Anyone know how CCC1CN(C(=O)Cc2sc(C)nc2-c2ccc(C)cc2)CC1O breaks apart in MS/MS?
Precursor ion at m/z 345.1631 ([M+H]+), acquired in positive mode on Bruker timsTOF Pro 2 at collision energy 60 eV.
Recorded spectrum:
(91.0549,3) "C7H7+", (98.0971,4) "C6H12N+", (105.0707,2), (115.0550,6), (117.0708,12),
(127.0553,3), (128.0629,33), (144.0820,17), (145.0657,6), (146.0191,3),
(147.0274,16), (160.0350,4), (161.0431,100), (189.0376,3), (202.0696,27) "C12H12NS+",
(230.0646,2) "C13H12NOS+"
